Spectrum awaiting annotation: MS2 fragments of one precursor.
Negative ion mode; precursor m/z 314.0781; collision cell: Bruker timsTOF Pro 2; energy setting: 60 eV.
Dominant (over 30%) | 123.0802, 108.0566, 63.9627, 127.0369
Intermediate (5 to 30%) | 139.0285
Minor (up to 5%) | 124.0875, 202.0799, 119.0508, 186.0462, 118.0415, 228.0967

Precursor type [M-H]-; M(neutral) = 314.0781 + 1.0073 = 315.0854 Da.
Elemental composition C13H15F2N3O2S (+0.2 ppm, RDBE 7), picked from 55 formulas within 10 ppm.
Interpreting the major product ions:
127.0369 C7H5F2-, loss of C6H9N3O2S
124.0875 C6H10N3-, loss of C7H4F2O2S
108.0566 C5H6N3-, loss of C8H8F2O2S
63.9627 O2S-, loss of C13H14F2N3
Likely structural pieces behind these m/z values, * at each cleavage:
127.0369 *Cc1ccc(F)cc1F
124.0875 *Nc1cc(C(C)C)n[nH]1
Our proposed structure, [nH]1nc(C(C)C)cc1NS(=O)(=O)Cc1ccc(F)cc1F, matches the formula C13H15F2N3O2S.
